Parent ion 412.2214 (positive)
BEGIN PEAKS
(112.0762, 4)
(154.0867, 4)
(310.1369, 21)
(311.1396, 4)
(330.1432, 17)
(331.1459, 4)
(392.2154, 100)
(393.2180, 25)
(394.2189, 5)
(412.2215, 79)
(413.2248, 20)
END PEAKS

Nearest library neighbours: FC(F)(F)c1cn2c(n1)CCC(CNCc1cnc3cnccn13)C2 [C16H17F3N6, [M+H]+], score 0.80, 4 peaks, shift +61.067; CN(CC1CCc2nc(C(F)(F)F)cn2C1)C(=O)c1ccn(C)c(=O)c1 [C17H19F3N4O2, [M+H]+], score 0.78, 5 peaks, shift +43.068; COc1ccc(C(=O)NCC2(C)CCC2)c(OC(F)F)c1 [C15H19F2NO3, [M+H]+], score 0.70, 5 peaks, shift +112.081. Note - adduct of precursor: [M+H]+. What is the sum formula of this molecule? C21H28F3N3O2. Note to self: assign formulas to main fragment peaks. 392.2154 C21H28F2N3O2+; 330.1432 C15H19F3N3O2+; 310.1369 C15H18F2N3O2+; 154.0867 C8H12NO2+; 112.0762 C6H10NO+. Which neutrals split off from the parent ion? FH (hydrogen fluoride) to 392.2154. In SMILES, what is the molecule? CC(=O)N1CCC(C(=O)Nc2cc(C(F)(F)F)ccc2NC2CCCCC2)CC1. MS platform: Bruker timsTOF Pro 2. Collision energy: 20 eV. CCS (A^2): 194.4.
